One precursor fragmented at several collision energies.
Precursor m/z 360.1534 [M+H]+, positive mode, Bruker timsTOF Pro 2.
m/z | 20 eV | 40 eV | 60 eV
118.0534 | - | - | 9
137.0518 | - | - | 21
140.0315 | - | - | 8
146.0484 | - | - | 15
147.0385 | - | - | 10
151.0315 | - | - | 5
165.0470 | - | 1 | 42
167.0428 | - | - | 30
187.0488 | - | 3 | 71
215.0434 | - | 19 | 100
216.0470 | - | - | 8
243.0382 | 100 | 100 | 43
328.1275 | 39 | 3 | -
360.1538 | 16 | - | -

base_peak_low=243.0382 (C10H6F3N2O2+); base_peak_high=215.0434 (C9H6F3N2O+)
Q: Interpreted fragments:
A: 328.1275 C15H17F3N3O2+, 243.0382 C10H6F3N2O2+, 215.0434 C9H6F3N2O+, 187.0488 C8H6F3N2+
Q: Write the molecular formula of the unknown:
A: C16H20F3N3O3
Q: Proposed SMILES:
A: CCN(CC(C)OC)C(=O)c1ccc2c(c1)[nH]c(=O)n2CC(F)(F)F
